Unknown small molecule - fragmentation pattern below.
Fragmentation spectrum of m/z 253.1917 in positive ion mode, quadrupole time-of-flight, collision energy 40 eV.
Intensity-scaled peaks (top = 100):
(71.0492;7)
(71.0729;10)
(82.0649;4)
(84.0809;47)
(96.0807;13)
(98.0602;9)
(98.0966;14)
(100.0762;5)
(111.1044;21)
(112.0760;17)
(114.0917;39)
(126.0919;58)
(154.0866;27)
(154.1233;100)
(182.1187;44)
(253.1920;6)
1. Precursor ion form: [M+H]+
2. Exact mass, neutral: 252.1838
3. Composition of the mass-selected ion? C14H25N2O2+
4. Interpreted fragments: 154.1233 C9H16NO+, 126.0919 C7H12NO+, 84.0809 C5H10N+
5. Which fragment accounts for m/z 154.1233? C9H16NO+
6. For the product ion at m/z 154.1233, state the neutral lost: C5H9NO
7. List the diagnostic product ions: 84.0809 = tetrahydropyridinium (piperidine type)
8. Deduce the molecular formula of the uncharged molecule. C14H24N2O2
9. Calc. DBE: 4
10. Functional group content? amide, tertiary amine, piperidine
11. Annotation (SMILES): C1COCC1N1CCCC(C(=O)NCC2CC2)C1
